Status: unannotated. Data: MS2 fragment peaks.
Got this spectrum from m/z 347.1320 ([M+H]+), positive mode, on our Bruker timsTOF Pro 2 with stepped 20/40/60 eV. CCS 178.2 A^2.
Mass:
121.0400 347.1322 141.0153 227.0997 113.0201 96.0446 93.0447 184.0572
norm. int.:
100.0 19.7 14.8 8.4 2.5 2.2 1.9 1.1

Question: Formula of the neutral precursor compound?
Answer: C17H16F2N4O2
Question: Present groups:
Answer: amide, urea, benzene ring, pyridine, piperazine, aryl fluoride
Question: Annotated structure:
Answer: O=C(Nc1ccncc1)N1CCN(C(=O)c2ccc(F)cc2F)CC1
Question: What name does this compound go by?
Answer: 4-(2,4-difluorobenzoyl)-N-(pyridin-4-yl)piperazine-1-carboxamide
